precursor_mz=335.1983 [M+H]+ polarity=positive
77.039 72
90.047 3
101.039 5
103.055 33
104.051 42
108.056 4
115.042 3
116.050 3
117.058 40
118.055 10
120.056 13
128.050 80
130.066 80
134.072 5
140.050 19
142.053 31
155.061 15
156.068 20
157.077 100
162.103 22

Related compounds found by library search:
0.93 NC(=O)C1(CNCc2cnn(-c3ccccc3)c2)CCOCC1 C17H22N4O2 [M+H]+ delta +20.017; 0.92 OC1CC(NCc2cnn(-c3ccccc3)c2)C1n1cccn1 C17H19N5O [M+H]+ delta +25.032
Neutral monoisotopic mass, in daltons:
334.1906
So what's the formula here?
C19H22N6
Structure, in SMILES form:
c1ccc(-n2cc(CNCC3CCCN3c3cccnn3)cn2)cc1
Record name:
[(1-phenyl-1H-pyrazol-4-yl)methyl]({[1-(pyridazin-3-yl)pyrrolidin-2-yl]methyl})amine
MS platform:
Bruker timsTOF Pro 2
CE:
60 eV
Collision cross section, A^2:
180.1
